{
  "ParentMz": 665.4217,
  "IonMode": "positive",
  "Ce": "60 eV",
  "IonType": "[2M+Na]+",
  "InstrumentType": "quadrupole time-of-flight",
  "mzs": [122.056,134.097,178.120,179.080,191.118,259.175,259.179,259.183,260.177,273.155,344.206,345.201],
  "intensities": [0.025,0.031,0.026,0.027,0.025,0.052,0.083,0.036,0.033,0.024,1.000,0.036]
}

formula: C16H27N5O2
precursor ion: C32H54N10NaO4+
fragments: 344.206 C16H27N5NaO2+, 259.179 C14H24N2NaO+, 134.097 C9H12N+
groups: amide; alcohol; tertiary amine; pyrrolidine
smiles: CC1CCC(NC(=O)CN2CCC(O)(Cn3ccnn3)C2)CC1
